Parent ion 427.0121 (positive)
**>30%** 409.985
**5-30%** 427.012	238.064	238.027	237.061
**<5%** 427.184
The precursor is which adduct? [M+H]+. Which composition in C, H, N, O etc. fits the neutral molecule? C20H15BrN2O2S. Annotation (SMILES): NCCN1C(=O)c2cccc3c(Sc4ccc(Br)cc4)ccc(c23)C1=O. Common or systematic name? MCL-1/BCL-2-IN-2. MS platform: Orbitrap ID-X. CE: 15% (normalized).
